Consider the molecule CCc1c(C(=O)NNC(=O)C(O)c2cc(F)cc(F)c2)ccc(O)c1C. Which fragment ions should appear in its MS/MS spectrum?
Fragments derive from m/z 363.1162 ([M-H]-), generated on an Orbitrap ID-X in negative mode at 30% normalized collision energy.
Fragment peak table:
strong (>30%): 201.048
medium (5-30%): 41.998 85.004 135.081 143.031 170.018 178.087 193.098
weak (<5%): 57.009 113.021 171.026 227.027 363.117
